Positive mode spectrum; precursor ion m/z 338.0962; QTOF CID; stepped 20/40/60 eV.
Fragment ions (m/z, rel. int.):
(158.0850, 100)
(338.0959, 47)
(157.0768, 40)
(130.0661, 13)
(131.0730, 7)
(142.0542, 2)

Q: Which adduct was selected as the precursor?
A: [M+H]+
Q: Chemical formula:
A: C18H15N3O2S
Q: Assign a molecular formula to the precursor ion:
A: C18H16N3O2S+
Q: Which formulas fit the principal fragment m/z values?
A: 158.0850 C10H10N2+; 157.0768 C10H9N2+; 130.0661 C9H8N+
Q: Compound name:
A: 4-(cyanomethyl)-N-(8-methylquinolin-5-yl)benzene-1-sulfonamide
Q: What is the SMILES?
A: Cc1ccc(NS(=O)(=O)c2ccc(CC#N)cc2)c2cccnc12
